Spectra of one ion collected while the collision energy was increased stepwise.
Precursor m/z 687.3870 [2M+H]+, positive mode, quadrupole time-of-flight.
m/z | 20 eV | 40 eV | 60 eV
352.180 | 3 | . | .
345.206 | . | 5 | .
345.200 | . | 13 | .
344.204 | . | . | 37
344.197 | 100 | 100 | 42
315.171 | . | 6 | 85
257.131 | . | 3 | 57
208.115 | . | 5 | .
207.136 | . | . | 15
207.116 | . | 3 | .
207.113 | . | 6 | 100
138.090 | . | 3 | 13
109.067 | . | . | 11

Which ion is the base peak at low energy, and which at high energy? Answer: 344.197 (C19H26N3O3+) and 207.113 (C11H15N2O2+), respectively.
{"formula": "C19H25N3O3", "smiles": "O=C(Nc1ccc(C(=O)N2CCOCC2)cc1)C1CC12CCNCC2"}
